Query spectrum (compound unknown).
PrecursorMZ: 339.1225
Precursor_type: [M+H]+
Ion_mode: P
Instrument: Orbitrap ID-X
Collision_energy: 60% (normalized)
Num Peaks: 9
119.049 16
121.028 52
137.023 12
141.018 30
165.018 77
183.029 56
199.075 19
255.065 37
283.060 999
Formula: C20H18O5. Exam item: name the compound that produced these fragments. Dihydroalpinumisoflavone. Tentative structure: CC1(C)CCc2c(cc3occ(-c4ccc(O)cc4)c(=O)c3c2O)O1. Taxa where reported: Erythrina variegata.
